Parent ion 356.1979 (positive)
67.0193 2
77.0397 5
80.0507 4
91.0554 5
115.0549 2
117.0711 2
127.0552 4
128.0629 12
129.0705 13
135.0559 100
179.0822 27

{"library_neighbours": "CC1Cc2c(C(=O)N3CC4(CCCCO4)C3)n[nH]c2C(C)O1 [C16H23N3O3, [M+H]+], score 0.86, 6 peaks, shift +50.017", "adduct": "[M+H]+", "candidate_formulas": "C15H28F3N3OS (+0.3 ppm), C10H26FN9O2S (-2.2 ppm), C20H25N3O3 (+2.9 ppm), C18H22FN7 (-4.1 ppm), C18H24F3N3O (+9.8 ppm); 43 CHNOPSFCl formulas within 10 ppm", "formula": "C20H25N3O3", "diagnostic_ions": "77.0397 = phenyl", "groups": "amide, methoxy, benzene ring, pyrazole", "smiles": "COCC1(c2ccccc2)CN(C(=O)c2n[nH]c3c2CC(C)OC3C)C1", "instrument": "Bruker timsTOF Pro 2", "collision_energy": "60 eV", "ccs": "189.5"}
